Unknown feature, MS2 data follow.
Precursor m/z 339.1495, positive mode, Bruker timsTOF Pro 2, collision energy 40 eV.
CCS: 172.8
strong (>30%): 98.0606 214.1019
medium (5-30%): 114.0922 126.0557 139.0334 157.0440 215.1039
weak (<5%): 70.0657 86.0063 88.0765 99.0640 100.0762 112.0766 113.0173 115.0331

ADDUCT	[M+H]+
NEUTRAL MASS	338.1413
FORMULA	C15H22N4O3S
SMILES	CN1CCOC(CN(C(=O)CN2CCCC2=O)c2nccs2)C1
NAME	N-[(4-methylmorpholin-2-yl)methyl]-2-(2-oxopyrrolidin-1-yl)-N-(1,3-thiazol-2-yl)acetamide
